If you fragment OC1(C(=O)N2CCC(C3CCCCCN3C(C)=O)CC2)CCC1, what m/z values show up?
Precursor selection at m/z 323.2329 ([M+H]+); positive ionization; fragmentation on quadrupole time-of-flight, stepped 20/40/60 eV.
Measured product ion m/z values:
98.0965: 23%; 137.1334: 7%; 166.1595: 17%;
183.1858: 9%; 225.1962: 75%; 277.2274: 8%;
305.2230: 100%; 323.2339: 84%
